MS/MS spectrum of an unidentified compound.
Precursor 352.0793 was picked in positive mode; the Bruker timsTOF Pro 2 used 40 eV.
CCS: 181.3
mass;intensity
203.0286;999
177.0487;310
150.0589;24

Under [M+H]+, neutral M equals 352.0793 - 1.0073 = 351.0720 Da.
Taking C15H17N3O3S2 from the 108 candidates at 10 ppm (+2.5 ppm error, RDBE 9).
Annotated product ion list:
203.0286 C10H7N2OS+, loss of C5H11NO2S
177.0487 C9H9N2S+, loss of C6H9NO3S
Everything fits n1sc(NC(=O)NCC2(S(C)(=O)=O)CC2)cc1-c1ccccc1, a C15H17N3O3S2 molecule.
